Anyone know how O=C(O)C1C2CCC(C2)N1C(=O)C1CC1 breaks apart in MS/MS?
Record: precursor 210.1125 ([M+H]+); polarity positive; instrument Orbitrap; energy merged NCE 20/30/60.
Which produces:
m/z 41.0384:11 [C3H5+] 68.0492:15 [C4H6N+] 69.0332:46 [C4H5O+] 79.0539:2 [C6H7+] 96.0804:74 [C6H10N+] 142.0860:43 [C7H12NO2+] 164.1067:100 [C10H14NO+] 192.1017:2 [C11H14NO2+] 210.1123:39 [C11H16NO3+]
